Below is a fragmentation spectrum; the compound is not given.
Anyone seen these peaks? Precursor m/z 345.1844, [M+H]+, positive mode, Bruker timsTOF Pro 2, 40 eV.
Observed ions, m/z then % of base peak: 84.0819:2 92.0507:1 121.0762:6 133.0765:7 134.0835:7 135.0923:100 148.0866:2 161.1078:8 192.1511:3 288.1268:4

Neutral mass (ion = [M+H]+): 345.1844 - 1.0073 = 344.1771 Da.
formula_candidates=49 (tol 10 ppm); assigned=C19H25ClN4; error=+1.0 ppm; rdbe=9
Major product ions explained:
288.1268 C16H19ClN3+, loss of C3H7N
161.1078 C10H13N2+, loss of C9H13ClN2
135.0923 C8H11N2+, loss of C11H15ClN2
134.0835 C8H10N2+, loss of C11H16ClN2
133.0765 C8H9N2+, loss of C11H17ClN2
121.0762 C7H9N2+, loss of C12H17ClN2
Structural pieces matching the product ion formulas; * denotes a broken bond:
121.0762 *CNCc1ccc(*)nc1
It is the C19H25ClN4 compound drawn as Cc1ccc(CNCc2ccc(N3CCN(C)CC3)nc2)cc1Cl.
